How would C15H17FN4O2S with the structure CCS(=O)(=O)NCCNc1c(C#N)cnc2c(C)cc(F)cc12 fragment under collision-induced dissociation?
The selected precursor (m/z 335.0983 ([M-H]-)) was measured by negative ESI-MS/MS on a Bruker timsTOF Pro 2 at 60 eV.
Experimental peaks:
(78.974,2.1%)(HNO2S-) (79.982,4.5%)(H2NO2S-) (159.037,5.8%) (173.053,3.6%)(C10H6FN2-) (179.049,3.1%) (180.057,10.5%)(C11H6N3-) (185.039,2.4%) (199.055,35.3%) (200.063,100.0%)(C11H7FN3-)
Ion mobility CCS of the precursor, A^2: 174.4
